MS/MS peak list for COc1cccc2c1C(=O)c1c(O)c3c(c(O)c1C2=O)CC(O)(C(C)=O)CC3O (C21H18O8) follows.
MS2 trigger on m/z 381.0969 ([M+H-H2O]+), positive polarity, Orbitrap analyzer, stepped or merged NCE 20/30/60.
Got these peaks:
121.064 6 C8H9O+
135.044 7 C8H7O2+
173.023 11 C10H5O3+
218.021 6 C11H6O5+
233.044 28 C12H9O5+
234.048 8
305.045 6 C18H9O5+
306.053 51 C18H10O5+
321.076 100 C19H13O5+
333.040 7 C19H9O6+
363.086 31 C21H15O6+
